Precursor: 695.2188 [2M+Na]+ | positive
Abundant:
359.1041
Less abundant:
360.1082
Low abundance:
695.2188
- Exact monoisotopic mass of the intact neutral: 336.1144
- Which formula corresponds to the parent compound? C16H20N2O4S
- Calculate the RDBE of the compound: 8
- Which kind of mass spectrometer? Bruker timsTOF Pro 2
- Energy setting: 20 eV
- Collision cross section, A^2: 245.4
